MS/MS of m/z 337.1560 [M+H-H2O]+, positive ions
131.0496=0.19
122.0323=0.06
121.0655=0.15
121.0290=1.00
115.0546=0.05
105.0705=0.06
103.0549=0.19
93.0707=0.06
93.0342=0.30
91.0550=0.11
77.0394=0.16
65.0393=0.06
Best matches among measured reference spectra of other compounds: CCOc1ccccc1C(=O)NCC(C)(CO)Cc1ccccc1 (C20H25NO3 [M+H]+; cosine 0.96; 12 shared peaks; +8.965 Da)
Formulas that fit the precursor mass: C14H28Cl2N4O2 (+1.0 ppm), C20H22N2O4 (+3.8 ppm), C14H23N6O3P (+6.7 ppm); 64 CHNOPSFCl formulas within 10 ppm
Write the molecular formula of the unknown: C20H22N2O4
Can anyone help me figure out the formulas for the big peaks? 131.0496 C9H7O+, 121.0290 C7H5O2+, 103.0549 C8H7+, 93.0342 C6H5O+, 77.0394 C6H5+
Structure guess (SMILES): CCOc1ccccc1C(=O)NCC(=O)NC1c2ccccc2CC1O
Instrument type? Bruker timsTOF Pro 2
Energy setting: 60 eV
